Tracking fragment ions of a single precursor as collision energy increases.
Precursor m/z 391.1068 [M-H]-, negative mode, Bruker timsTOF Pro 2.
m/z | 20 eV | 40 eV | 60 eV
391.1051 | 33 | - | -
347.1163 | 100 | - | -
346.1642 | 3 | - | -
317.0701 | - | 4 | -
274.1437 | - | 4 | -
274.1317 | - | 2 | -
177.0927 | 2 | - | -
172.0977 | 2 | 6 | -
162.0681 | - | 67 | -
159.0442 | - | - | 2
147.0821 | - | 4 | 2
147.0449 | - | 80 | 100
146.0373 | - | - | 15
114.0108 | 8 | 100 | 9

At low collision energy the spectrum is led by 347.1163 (C18H20ClN2O3-); at high energy, 147.0449 (C9H7O2-) takes over.
fragments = 347.1163 C18H20ClN2O3-; 147.0449 C9H7O2-; 114.0108 C5H5ClN-
formula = C19H21ClN2O5
smiles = Clc1cc(C(=O)N2CCc3cc(OC)c(OC)cc3C2CC(=O)O)n(C)c1
